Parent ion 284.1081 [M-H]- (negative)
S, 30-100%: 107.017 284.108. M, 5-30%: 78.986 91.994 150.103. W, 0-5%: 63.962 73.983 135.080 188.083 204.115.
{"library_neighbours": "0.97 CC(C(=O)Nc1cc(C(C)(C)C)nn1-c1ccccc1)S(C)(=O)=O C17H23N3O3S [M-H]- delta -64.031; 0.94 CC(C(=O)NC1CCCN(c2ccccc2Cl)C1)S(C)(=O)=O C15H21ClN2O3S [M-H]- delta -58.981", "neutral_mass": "285.1147", "candidate_formulas": "C12H19N3O3S (+2.3 ppm), C10H16FN7S (-6.4 ppm), C14H17F2NO3 (-8.0 ppm); 28 CHNOPSFCl formulas within 10 ppm", "formula": "C12H19N3O3S", "fragments": "204.115 C11H14N3O-; 150.103 C8H12N3-; 107.017 C3H7O2S-; 78.986 CH3O2S-; 63.962 O2S-", "smiles": "CC(C(=O)Nc1cnc(C(C)(C)C)nc1)S(C)(=O)=O", "name": "N-(2-tert-butylpyrimidin-5-yl)-2-methanesulfonylpropanamide", "instrument": "Bruker timsTOF Pro 2", "collision_energy": "20/40/60 eV combined", "ccs": "171.9"}
